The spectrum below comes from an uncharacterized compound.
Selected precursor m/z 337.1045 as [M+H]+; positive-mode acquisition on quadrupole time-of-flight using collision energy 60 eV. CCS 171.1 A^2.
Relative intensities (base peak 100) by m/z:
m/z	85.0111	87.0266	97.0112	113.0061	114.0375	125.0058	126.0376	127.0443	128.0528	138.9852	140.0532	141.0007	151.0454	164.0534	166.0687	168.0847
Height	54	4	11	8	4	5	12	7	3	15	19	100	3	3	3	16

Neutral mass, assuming [M+H]+: 337.1045 - 1.0073 = 336.0972 Da.
Got 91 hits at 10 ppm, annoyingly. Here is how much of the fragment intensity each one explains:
C13H21FN2O3S2 -1.6 ppm, 97%
C16H20N2O2S2 +1.8 ppm, 97%
C14H25O3PS2 -3.1 ppm, 73%
Rather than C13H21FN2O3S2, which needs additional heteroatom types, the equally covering C16H20N2O2S2 is selected (+1.8 ppm, RDBE 8).
Proposed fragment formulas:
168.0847 C9H14NS+, loss of C7H7NO2S
141.0007 C6H5O2S+, loss of C10H16N2S
140.0532 C7H10NS+, loss of C9H11NO2S
138.9852 C6H3O2S+, loss of C10H18N2S
85.0111 C4H5S+, loss of C12H16N2O2S
Suggested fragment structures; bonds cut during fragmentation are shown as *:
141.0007 *Cc1ccsc1C(=O)O
138.9852 *Cc1ccsc1C(=O)O
85.0111 *c1ccsc1*
Candidate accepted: Cc1nc(C2CCCN(Cc3ccsc3C(=O)O)C2)sc1C, C16H20N2O2S2.
